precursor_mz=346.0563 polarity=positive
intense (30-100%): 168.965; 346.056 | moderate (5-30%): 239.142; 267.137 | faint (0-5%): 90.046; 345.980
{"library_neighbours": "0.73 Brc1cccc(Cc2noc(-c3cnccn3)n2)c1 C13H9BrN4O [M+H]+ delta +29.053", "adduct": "[M+H]+", "formula": "C16H16BrN3O", "groups": "lactam; benzene ring; pyrimidine; aryl bromide", "smiles": "Cc1nc(C)c2c(n1)N(Cc1ccc(Br)cc1)C(=O)CC2", "instrument": "Orbitrap ID-X", "collision_energy": "NCE 20/45/60 merged"}
